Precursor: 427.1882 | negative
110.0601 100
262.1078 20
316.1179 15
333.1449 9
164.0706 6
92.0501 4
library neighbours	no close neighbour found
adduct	[M-H]-
candidate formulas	C24H24N6O2 (-1.4 ppm), C20H35ClF2O3S (-2.0 ppm), C32H25F (+3.4 ppm); 70 CHNOPSFCl formulas within 5 ppm
formula	C24H24N6O2
fragments	316.1179 C18H14N5O-, 262.1078 C15H12N5-, 110.0601 C6H8NO-
rdbe	16
groups	amide; benzene ring; furan; pyrazole
smiles	Cc1ccc(CNC(=O)CCc2nnc3c4cc(-c5ccc(C)c(C)c5)nn4ccn23)o1
instrument	Orbitrap ID-X
collision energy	30% (normalized)
